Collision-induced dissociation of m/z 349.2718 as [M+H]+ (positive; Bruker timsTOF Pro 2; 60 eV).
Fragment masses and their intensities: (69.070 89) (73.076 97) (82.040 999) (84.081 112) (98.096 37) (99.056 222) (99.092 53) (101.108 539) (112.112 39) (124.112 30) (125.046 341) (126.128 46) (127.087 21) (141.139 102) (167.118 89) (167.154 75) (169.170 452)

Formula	C18H32N6O
Groups	tertiary amine; urea
Smiles	CC(C)(C)n1ncnc1CNC(=O)N1CCCN(C2CCCC2)CC1
Name	N-[(1-tert-butyl-1H-1,2,4-triazol-5-yl)methyl]-4-cyclopentyl-1,4-diazepane-1-carboxamide
